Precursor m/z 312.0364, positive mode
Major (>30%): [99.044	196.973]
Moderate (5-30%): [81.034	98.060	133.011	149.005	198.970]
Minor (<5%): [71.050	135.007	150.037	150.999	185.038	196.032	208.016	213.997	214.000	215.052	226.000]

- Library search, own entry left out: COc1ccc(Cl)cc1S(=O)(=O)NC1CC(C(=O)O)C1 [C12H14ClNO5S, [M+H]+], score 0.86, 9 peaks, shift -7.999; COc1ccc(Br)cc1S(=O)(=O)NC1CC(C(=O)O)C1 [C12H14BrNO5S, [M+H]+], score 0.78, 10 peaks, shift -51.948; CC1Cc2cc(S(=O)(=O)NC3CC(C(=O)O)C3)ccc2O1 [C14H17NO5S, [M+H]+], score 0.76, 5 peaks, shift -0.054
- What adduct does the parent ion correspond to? [M+H]+
- Candidate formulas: C13H13NO4S2 (+1.7 ppm), C16H7ClFN3O (+9.5 ppm), C9H15ClN3O3PS (+10.0 ppm); 67 CHNOPSFCl formulas within 10 ppm
- Elemental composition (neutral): C13H13NO4S2
- Which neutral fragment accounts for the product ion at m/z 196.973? C5H9NO2
- Deduced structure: O=C(O)C1CC(NS(=O)(=O)c2csc3ccccc23)C1
- Instrument: Bruker timsTOF Pro 2
- Collision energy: 20 eV
- Collision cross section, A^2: 166.2
